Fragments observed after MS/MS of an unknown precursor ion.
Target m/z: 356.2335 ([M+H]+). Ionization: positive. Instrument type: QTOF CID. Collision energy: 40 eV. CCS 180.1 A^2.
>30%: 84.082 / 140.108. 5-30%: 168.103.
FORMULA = C21H29N3O2
GROUPS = amide, aniline nitrogen, benzene ring, piperidine
SMILES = CCC(=O)N1CCCCC1C(=O)N1CCCN2c3ccccc3CC2C1
